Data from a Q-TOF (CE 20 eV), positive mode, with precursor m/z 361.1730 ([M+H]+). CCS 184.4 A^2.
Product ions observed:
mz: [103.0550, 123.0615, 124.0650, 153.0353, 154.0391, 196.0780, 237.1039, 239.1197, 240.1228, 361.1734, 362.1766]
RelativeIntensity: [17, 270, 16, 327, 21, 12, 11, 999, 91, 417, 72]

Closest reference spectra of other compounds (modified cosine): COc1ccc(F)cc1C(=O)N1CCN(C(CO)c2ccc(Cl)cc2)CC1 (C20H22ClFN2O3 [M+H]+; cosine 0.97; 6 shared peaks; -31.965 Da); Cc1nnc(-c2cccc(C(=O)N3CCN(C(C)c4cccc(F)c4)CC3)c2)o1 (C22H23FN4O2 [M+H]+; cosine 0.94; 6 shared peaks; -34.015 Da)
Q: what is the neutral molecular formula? C20H22F2N2O2
Parent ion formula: C20H23F2N2O2+
Interpret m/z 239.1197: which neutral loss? C8H7F
Functional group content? amide, methoxy, tertiary amine, benzene ring, piperazine, aryl fluoride
Structure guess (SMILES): COc1ccc(F)cc1C(=O)N1CCN(C(C)c2cccc(F)c2)CC1
